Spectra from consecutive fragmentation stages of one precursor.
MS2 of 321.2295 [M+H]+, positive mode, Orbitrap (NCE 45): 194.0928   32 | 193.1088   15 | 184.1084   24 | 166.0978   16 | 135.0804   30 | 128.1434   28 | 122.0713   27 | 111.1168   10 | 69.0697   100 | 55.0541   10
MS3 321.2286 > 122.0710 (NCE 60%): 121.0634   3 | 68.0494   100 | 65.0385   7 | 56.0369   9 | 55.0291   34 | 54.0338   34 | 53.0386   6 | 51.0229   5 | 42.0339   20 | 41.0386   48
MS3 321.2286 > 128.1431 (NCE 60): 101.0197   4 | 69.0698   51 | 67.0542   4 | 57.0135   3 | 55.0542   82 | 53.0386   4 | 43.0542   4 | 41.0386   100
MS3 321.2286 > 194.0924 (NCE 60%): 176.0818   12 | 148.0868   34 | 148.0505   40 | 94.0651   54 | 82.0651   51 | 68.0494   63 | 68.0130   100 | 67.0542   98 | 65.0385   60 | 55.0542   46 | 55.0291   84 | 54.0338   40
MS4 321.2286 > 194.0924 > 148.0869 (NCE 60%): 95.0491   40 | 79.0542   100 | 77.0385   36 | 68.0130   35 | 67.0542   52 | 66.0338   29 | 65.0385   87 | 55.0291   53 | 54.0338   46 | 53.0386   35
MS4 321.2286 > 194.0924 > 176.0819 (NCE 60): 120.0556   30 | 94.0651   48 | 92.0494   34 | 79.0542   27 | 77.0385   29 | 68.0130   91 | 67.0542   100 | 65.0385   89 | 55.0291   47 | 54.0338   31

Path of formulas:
C17H29N4O2+ -(C11H21NO2)-> C6H8N3+
C17H29N4O2+ -(C9H11N3O2)-> C8H18N+
C17H29N4O2+ -(C8H17N)-> C9H12N3O2+ -(CH2O2)-> C8H10N3+
C17H29N4O2+ -(C8H17N)-> C9H12N3O2+ -(H2O)-> C9H10N3O+
1. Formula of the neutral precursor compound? C17H28N4O2
2. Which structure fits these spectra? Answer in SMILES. O=C(Cc1nc(C2CCOCC2)n[nH]1)NCCCC1CCCC1
3. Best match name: N-(3-cyclopentylpropyl)-2-[5-(oxan-4-yl)-4H-1,2,4-triazol-3-yl]acetamide
